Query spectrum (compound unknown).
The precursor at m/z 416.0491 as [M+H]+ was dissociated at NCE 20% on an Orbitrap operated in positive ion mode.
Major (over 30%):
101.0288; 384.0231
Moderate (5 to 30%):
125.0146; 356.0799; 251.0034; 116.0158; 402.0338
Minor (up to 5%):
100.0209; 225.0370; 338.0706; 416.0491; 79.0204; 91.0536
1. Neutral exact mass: 415.0427
2. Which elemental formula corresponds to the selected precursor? C16H19ClN3O4S2+
3. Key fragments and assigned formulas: 402.0338 C15H17ClN3O4S2+, 384.0231 C15H15ClN3O3S2+, 356.0799 C15H19ClN3O3S+, 125.0146 C7H6Cl+, 116.0158 C4H6NOS+, 101.0288 C4H7NS+, 100.0209 C4H6NS+
4. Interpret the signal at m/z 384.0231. C15H15ClN3O3S2+
5. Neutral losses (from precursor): CH4O (methanol) to 384.0231
6. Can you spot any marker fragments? 125.0146 = chlorobenzyl; 91.0536 = benzyl/tropylium
7. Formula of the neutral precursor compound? C16H18ClN3O4S2
8. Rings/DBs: 9
9. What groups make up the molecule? ester, methoxy, sulfonamide, thioether, benzene ring, pyrazole, aryl chloride
10. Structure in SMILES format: Clc1ccc(Cn2cc(C(=O)OC)c(S(=O)(=O)N3CCSCC3)n2)cc1
